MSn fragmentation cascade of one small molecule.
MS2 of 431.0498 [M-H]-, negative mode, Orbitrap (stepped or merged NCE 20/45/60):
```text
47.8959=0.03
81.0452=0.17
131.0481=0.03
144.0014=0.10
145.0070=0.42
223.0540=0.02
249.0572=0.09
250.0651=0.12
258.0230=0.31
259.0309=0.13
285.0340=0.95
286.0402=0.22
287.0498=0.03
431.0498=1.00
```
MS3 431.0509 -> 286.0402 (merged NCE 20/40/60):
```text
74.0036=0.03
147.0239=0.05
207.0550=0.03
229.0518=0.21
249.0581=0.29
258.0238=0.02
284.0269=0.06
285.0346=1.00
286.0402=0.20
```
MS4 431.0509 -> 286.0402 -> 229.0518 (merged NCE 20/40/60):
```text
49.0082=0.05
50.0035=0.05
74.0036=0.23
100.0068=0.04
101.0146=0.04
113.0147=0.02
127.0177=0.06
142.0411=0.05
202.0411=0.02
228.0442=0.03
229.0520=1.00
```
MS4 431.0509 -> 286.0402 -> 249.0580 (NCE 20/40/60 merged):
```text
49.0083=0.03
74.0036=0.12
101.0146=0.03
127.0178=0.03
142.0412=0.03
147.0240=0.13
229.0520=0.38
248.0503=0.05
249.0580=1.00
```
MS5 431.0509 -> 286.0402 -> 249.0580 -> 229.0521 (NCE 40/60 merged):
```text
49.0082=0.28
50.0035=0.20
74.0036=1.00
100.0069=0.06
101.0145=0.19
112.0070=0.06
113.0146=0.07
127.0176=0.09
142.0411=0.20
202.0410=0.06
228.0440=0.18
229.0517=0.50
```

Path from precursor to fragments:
C18H13ClFN6O2S- -(C6H5ClFN)-> C12H8N5O2S-
1. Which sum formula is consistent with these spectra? C18H14ClFN6O2S
2. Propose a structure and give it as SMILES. Clc1cc(Nc2nc3ccccc3nc2NS(=O)(=O)c2cnn(C)c2)ccc1F
